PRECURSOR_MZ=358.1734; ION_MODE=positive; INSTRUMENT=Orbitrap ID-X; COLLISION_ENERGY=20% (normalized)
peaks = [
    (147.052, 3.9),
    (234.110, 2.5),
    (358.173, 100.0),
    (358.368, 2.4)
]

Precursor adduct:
[M+Na]+
What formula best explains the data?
C17H25N3O4
In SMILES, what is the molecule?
CCOC(=O)CCC(=O)N1CCCC(Oc2nc(C)cc(C)n2)C1
